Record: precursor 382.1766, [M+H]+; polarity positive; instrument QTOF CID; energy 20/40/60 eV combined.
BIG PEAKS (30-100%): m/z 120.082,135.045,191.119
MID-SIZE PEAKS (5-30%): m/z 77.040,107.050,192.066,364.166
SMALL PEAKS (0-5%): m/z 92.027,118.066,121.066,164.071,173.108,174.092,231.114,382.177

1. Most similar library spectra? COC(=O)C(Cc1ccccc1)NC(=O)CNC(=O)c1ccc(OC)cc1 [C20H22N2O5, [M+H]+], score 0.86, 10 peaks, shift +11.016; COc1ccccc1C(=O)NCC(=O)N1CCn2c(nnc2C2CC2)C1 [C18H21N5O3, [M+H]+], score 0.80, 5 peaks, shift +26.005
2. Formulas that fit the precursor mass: C21H23N3O4 (+1.2 ppm), C13H27F4N3O3S (-4.2 ppm), C17H27N5OS2 (+9.5 ppm); 79 CHNOPSFCl formulas within 10 ppm
3. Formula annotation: C21H23N3O4
4. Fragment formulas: 192.066 C10H10NO3+; 191.119 C11H15N2O+; 135.045 C8H7O2+; 120.082 C8H10N+; 107.050 C7H7O+
5. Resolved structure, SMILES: COc1cccc(C(=O)NCC(=O)NC2CC(C)N(c3ccccc3)C2=O)c1
